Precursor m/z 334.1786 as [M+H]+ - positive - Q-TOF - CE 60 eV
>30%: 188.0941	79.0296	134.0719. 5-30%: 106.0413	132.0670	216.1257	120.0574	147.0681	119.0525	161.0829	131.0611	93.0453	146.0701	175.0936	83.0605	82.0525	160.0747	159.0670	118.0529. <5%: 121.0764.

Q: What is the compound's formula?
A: C18H19N7
Q: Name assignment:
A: N-[3-(1H-1,3-benzodiazol-1-yl)propyl]-6-(3-methyl-1H-pyrazol-1-yl)pyridazin-3-amine
Q: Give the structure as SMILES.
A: Cc1ccn(-c2ccc(NCCCn3cnc4ccccc43)nn2)n1
